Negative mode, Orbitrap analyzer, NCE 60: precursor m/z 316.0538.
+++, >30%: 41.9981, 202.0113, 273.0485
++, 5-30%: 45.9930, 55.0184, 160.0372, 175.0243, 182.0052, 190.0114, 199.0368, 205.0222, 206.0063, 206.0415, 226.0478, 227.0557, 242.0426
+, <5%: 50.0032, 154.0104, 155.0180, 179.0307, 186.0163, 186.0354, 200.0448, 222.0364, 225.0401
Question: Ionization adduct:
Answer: [M-H]-
Question: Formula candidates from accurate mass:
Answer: C10H15N5O3S2 (-1.8 ppm), C10H7N9O4 (-3.2 ppm), C12H10F3N3O4 (-4.0 ppm), C10H13ClFN7S (-4.7 ppm); 36 CHNOPSFCl formulas within 5 ppm
Question: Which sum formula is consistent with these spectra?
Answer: C12H10F3N3O4
Question: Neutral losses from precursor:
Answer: CHNO (isocyanic acid) to 273.0485
Question: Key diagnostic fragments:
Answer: 41.9981 = cyanate
Question: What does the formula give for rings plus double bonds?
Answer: 8
Question: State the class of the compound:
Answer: Azolidines / Imidazolidines
Question: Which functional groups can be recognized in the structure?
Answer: imide; nitro; urea; benzene ring; trifluoromethyl
Question: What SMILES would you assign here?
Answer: CC1(C)NC(=O)N(c2ccc([N+](=O)[O-])c(C(F)(F)F)c2)C1=O
Question: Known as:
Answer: nilutamide
